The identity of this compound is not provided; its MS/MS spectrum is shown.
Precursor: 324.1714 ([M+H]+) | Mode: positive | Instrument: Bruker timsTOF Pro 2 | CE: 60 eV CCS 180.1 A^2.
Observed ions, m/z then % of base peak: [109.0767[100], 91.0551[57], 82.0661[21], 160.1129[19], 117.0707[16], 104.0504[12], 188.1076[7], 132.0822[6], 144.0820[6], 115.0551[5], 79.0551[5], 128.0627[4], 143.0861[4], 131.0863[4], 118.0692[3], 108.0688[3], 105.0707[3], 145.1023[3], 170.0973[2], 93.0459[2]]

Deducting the [M+H]+ adduct from the precursor gives 324.1714 - 1.0073 = 323.1641 Da.
Accurate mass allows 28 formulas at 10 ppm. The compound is C19H21N3O2 (+2.3 ppm, 11 rings plus double bonds).
Identify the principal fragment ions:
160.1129 C11H14N+, loss of C8H8N2O2
117.0707 C9H9+, loss of C10H13N3O2
109.0767 C6H9N2+, loss of C13H13NO2
91.0551 C7H7+, loss of C12H15N3O2; benzyl/tropylium
82.0661 C5H8N+, loss of C14H14N2O2
With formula C19H21N3O2, the structure that explains the spectrum is Cc1cnccc1NC(=O)C(c1ccccc1)N1CCCCC1=O.
